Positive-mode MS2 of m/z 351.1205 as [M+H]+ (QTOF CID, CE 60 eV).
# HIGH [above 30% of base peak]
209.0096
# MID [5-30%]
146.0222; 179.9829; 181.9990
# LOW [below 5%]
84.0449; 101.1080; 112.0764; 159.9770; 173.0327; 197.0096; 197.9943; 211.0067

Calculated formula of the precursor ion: C14H19ClF3N4O+
Which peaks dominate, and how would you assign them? 209.0096 C7H5ClF3N2+, 181.9990 C6H4ClF3N+, 179.9829 C6H2ClF3N+, 146.0222 C6H3F3N+, 101.1080 C5H13N2+
Name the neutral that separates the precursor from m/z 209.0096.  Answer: C7H14N2O
What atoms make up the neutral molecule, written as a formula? C14H18ClF3N4O
What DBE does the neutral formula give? 6
Substructure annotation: amide; secondary amine; aniline nitrogen; pyridine; trifluoromethyl; aryl chloride
Give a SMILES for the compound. N(CCC(=O)N1CCCNCC1)c1ncc(C(F)(F)F)cc1Cl
